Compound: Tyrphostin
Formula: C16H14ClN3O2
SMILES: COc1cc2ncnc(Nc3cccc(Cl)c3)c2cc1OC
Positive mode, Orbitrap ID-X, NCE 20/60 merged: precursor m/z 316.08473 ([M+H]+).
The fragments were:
316.08492	100	C16H15ClN3O2+
300.05442	84	C15H11ClN3O2+
272.05937	26	C14H11ClN3O+
242.04853	6	C13H9ClN3+
270.04391	6	C14H9ClN3O+
255.05657	5
271.05175	5
254.04871	4	C14H9ClN3+
264.07749	3	C15H10N3O2+
236.08262	3	C14H10N3O+
282.04392	2	C15H9ClN3O+
190.06143	2	C9H8N3O2+
301.06209	2	C15H12ClN3O2+
